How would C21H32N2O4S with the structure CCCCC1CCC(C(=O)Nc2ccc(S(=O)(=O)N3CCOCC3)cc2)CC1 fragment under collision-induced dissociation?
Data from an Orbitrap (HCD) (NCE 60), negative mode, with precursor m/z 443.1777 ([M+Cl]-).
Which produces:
Product m/z & Relative intensity & assignment \\
257.177 & 100 &  \\
407.201 & 45 & C21H31N2O4S- \\
123.032 & 42 &  \\
122.024 & 23 &  \\
99.027 & 17 & C5H7S- \\
